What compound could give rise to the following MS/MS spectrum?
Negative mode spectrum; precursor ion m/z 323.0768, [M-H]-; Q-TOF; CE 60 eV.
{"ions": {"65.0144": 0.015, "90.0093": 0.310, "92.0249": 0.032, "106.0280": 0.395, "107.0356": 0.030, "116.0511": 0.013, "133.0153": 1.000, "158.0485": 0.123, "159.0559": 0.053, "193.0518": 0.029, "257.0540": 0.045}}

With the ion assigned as [M-H]-, the free molecule has mass 323.0768 + 1.0073 = 324.0841.
78 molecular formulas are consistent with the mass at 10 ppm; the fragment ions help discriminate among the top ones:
C14H11F3N4O2 +2.1 ppm, 100%
C12H8N10O2 +2.8 ppm, 100%
C16H12N4O4 -5.5 ppm, 100%
Same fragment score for C14H11F3N4O2 and C12H8N10O2; reported formula C14H11F3N4O2 (error +2.1 ppm, RDBE 10).
What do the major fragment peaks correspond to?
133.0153 C5HN4O-, loss of C9H9F3O
92.0249 C4H2N3-, loss of C10H8F3NO2
90.0093 C4N3-, loss of C10H10F3NO2
Suggested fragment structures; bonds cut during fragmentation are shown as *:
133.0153 *C(=O)n1ncc(C#N)c1N
92.0249 *c1c(C#N)cnn1*
90.0093 *c1c(C#N)cnn1*
Assigned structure N#Cc1cnn(C(=O)c2ccc(COCC(F)(F)F)cc2)c1N; molecular formula C14H11F3N4O2.
